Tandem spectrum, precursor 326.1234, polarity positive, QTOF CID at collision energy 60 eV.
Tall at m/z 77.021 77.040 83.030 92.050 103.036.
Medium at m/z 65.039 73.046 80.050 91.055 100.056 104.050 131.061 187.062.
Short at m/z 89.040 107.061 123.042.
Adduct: [M+H]+
Formula: C14H14F3N5O
Smiles: O=C(NCC1CC1C(F)(F)F)Nc1cnn(-c2ccccc2)n1
